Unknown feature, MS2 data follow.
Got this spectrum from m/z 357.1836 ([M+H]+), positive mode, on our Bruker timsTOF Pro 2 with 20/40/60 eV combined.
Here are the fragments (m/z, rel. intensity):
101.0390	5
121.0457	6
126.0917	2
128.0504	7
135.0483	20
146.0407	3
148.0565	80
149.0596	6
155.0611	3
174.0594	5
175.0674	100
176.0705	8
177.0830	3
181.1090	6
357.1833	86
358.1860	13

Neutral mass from [M+H]+: 357.1836 - 1.0073 = 356.1763 Da.
Of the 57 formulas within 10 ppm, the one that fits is C18H21FN6O (+0.7 ppm, RDBE 11).
Sub-formulas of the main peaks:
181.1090 C8H13N4O+, loss of C10H9FN2
175.0674 C10H8FN2+, loss of C8H14N4O
174.0594 C10H7FN2+, loss of C8H15N4O
What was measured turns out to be COC1CN(Cc2ccnn2-c2ccc(F)cc2)CC1c1cn(C)nn1, i.e. C18H21FN6O.
